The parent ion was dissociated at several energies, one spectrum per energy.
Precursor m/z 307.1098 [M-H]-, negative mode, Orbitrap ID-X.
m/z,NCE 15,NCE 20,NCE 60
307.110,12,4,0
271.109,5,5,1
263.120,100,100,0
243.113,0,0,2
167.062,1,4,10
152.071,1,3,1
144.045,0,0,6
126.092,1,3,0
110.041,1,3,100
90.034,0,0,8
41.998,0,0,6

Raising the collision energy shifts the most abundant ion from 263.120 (C14H16FN2O2-) to 110.041 (C6H5FN-).
1. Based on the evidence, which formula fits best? C15H17FN2O4
2. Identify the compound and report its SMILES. O=C(CN1CCCCCC1=O)Nc1ccc(F)c(C(=O)O)c1
